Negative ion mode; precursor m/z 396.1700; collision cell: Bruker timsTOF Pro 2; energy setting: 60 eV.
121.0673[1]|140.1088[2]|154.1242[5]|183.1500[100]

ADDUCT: [M+HCOO]-
FORMULA: C18H26ClN3O2
FRAGMENTS: 183.1500 C10H19N2O-; 154.1242 C9H16NO-
RDBE: 7
SMILES: O=C(CC1CCCCC1)NCCNC(=O)NCc1ccccc1Cl
